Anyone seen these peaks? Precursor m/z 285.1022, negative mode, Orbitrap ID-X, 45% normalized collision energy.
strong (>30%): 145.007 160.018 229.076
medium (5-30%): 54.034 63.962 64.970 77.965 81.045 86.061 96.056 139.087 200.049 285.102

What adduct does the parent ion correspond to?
[M-H]-
Formula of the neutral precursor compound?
C11H18N4O3S
Predicted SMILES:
C(C)C(=O)N1CCC(NS(=O)(=O)c2ccnn2C)C1
